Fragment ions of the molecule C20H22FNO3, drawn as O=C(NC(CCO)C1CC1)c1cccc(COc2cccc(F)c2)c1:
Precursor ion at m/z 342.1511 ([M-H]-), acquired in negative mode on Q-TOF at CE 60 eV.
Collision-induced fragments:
- 91.019; 7.6 [C6H3O-]
- 111.025; 100.0 [C6H4FO-]
- 133.052; 5.7 [C8H7NO-]
- 201.072; 2.4 [C13H10FO-]
